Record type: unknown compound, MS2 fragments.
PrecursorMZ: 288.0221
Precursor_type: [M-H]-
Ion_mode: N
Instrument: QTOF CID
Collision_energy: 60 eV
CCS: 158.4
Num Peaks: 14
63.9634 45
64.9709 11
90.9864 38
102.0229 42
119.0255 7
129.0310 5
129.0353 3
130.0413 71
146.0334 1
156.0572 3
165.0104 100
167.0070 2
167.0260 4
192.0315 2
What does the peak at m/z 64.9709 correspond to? HO2S-. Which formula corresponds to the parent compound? C10H12ClN3O3S. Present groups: methoxy, aniline nitrogen, sulfonamide, benzene ring, pyrazole, aryl chloride. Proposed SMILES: COCCS(=O)(=O)Nc1ccc(Cl)c2cn[nH]c12.
